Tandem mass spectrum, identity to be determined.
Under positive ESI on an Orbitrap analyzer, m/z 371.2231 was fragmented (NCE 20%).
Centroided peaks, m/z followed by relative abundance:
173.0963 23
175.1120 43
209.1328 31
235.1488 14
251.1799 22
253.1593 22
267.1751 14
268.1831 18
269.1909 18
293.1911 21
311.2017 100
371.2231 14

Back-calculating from [M+H]+, 371.2231 - 1.0073 yields a neutral mass of 370.2158 Da.
Q: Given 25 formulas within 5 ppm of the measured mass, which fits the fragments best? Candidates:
C14H32FN4O4P +3.5 ppm, 74%
C23H30O4 +3.8 ppm, 100%
C13H28F2N6O4 +4.9 ppm, 87%
The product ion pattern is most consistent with C23H30O4 (mass error +3.8 ppm, RDBE 9).
Annotated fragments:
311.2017 C21H27O2+, loss of acetic acid (C2H4O2)
253.1593 C18H21O+, loss of C5H10O3
209.1328 C16H17+, loss of C7H14O4
175.1120 C12H15O+, loss of C11H16O3
173.0963 C12H13O+, loss of C11H18O3
Matched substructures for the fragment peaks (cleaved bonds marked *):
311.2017 *C1(C(C)=O)CCC2C3C=C(C)C4=CC(=O)CCC4C3CCC21C
253.1593 *CCC1C2C=C(C)C3=CC(=O)CCC3C2CCC1(*)C
175.1120 *CC1C(*)C=C(C)C2=CC(=O)CCC21
173.0963 *CC1C(*)C=C(C)C2=CC(=O)CCC21
These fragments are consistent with Nomegestrol acetate, C23H30O4 (CC(=O)OC1(C(C)=O)CCC2C3C=C(C)C4=CC(=O)CCC4C3CCC21C).
Into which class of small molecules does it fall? Pregnane steroids
